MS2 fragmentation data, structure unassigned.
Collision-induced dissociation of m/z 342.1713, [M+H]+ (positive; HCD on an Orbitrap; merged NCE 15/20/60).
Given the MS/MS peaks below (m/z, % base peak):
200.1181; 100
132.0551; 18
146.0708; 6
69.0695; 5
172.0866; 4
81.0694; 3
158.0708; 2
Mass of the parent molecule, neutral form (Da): 341.1652
What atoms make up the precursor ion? C18H21FN5O+
Annotate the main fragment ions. 200.1181 C12H14N3+, 172.0866 C10H10N3+, 146.0708 C8H8N3+, 132.0551 C7H6N3+, 69.0695 C5H9+
What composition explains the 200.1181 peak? C12H14N3+
Neutral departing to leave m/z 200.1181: C6H7FN2O
What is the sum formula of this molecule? C18H20FN5O
How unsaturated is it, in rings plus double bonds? 11
Substructures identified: aniline nitrogen, nitrile, pyridine, piperidine, pyrimidine, aryl fluoride
Putative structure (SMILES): Cc1nc(C)c(F)c(OCC2CCN(c3cc(C#N)ccn3)CC2)n1
